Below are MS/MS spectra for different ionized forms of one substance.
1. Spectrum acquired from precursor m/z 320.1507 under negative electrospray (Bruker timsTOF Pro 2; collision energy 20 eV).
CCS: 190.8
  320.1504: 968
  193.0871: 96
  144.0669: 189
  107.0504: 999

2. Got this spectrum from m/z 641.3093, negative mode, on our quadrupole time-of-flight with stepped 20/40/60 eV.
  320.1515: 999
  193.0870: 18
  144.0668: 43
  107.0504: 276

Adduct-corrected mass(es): 321.1580 from 320.1507 as [M-H]-; 321.1583 from 641.3093 as [2M-H]-.
{"formula": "C17H23NO5", "fragments": "from the [2M-H]- precursor, 320.1515 C17H22NO5-, 144.0668 C6H10NO3-, 107.0504 C7H7O-", "smiles": "Cc1ccccc1OCCCC(=O)N1CCOC(CC(=O)O)C1"}
